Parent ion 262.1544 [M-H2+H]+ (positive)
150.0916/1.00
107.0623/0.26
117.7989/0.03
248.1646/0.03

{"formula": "C14H21N3O2", "smiles": "c1c(C)c(CN2CCC(C(N)=O)C2)nc(OC)c1C", "instrument": "Bruker timsTOF Pro 2", "collision_energy": "40 eV"}
